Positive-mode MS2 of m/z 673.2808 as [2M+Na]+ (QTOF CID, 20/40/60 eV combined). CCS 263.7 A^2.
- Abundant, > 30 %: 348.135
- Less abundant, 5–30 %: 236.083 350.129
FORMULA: C15H23N3O3S
FRAGMENTS: 348.135 C15H23N3NaO3S+, 236.083 C9H15N3NaOS+
SMILES: CN1CCOC(CN(C(=O)COCC2CC2)c2nccs2)C1
